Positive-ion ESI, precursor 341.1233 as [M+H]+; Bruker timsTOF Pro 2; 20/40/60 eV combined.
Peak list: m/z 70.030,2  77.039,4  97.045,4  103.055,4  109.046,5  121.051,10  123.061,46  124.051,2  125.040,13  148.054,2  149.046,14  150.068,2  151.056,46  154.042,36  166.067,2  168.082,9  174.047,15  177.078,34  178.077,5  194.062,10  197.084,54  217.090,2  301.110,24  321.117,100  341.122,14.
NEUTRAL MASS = 340.1147
PRECURSOR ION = C15H16F3N4O2+
FRAGMENTS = 321.117 C15H15F2N4O2+; 301.110 C15H14FN4O2+; 154.042 C6H5FN3O+
NEUTRAL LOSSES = FH (hydrogen fluoride) to 321.117
FORMULA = C15H15F3N4O2
RDBE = 9
GROUPS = urea; benzene ring; pyrazole; aryl fluoride
SMILES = Cn1ncc(NC(=O)N2CCOc3cccc(F)c3C2)c1C(F)F
